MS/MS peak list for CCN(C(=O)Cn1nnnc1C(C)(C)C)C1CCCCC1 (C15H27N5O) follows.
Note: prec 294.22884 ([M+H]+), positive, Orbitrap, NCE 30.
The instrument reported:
**+++ (over 30%)** 126.12762 [C8H16N+] / 168.13841 [C10H18NO+] / 83.08536 [C6H11+]
**++ (5 to 30%)** 44.04941 [C2H6N+] / 183.14941 / 55.05412 [C4H7+] / 86.05988 [C4H8NO+] / 88.07553 [C4H10NO+] / 140.14341 [C9H18N+] / 294.22987 [C15H28N5O+] / 266.22318
**+ (up to 5%)** 101.07084 / 106.06488 [C7H8N+] / 81.06975 [C6H9+] / 72.04424 [C3H6NO+] / 151.05006
